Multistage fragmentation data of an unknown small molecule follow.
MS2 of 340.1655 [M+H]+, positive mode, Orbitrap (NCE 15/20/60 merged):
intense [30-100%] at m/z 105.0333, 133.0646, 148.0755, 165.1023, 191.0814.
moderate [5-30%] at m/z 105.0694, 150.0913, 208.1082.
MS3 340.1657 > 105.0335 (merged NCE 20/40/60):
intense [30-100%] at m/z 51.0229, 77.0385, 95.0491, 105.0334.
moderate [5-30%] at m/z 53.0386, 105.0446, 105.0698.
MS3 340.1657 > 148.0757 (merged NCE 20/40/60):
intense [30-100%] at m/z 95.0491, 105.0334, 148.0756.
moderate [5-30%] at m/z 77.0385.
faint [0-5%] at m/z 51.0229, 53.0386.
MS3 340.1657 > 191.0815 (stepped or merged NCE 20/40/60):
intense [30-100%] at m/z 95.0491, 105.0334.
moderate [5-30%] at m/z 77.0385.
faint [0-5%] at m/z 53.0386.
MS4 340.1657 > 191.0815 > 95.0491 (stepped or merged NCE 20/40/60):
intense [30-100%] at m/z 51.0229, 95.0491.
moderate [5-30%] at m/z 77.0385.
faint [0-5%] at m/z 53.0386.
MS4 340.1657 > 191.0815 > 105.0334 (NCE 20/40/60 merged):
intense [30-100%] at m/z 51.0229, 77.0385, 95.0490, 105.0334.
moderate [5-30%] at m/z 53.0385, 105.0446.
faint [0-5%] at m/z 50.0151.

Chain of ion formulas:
C19H22N3O3+ -(C12H17N3O2)-> C7H5O+
C19H22N3O3+ -(C10H12N2O2)-> C9H10NO+
C19H22N3O3+ -(C9H11NO)-> C10H11N2O2+ -(C3H6N2O)-> C7H5O+
1. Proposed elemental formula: C19H21N3O3
2. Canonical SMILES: O=C(NCCNC(=O)c1ccccc1)NC1c2ccccc2CC1O
